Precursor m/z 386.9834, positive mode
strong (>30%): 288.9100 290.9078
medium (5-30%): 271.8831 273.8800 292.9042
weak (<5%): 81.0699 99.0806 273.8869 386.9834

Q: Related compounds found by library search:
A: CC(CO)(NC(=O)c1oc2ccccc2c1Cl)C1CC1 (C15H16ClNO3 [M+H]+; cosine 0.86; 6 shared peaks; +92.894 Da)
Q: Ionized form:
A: [M+H]+
Q: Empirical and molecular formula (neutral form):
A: C14H15BrN2O2S2
Q: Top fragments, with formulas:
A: 288.9100 C8H6BrN2OS2+; 271.8831 C8H3BrNOS2+; 99.0806 C6H11O+
Q: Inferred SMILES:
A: CC1(NC(=O)c2csc(-c3ccc(Br)s3)n2)CCOCC1
Q: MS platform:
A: Bruker timsTOF Pro 2
Q: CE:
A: 20 eV
Q: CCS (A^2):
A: 179.7
